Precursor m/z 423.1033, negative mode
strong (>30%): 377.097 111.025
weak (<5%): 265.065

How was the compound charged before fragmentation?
[M+HCOO]-
Possible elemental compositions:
C18H19FN2O4S (+0.4 ppm), C13H23ClN6OS2 (-3.3 ppm), C18H22N2O3S2 (-5.5 ppm), C10H15F5N6O4 (-6.3 ppm), C16H23ClO8 (-8.1 ppm); 152 CHNOPSFCl formulas within 10 ppm
Neutral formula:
C18H19FN2O4S
What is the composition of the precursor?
C19H20FN2O6S-
Label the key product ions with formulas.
377.097 C18H18FN2O4S-, 265.065 C12H13N2O3S-, 111.025 C6H4FO-
Assigned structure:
Cc1cc(C(N)=O)cc(S(=O)(=O)N2CCC(Oc3ccccc3F)C2)c1
Instrument:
Bruker timsTOF Pro 2
CE:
20 eV
Collision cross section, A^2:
195.2
